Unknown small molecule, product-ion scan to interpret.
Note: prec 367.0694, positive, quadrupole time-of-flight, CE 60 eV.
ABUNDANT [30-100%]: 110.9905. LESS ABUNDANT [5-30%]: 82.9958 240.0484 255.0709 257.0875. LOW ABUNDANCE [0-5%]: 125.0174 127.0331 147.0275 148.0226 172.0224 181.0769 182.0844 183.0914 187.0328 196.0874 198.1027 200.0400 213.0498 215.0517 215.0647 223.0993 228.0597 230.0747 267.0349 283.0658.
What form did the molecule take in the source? [M+H]+
What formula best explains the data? C18H14N4OS2
Functional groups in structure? amide, benzene ring, thiophene, imidazole, thiazole
Deduced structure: c1ccc(C(=O)Nc2nc(-c3ccccc3)c(-c3nccn3C)s2)s1
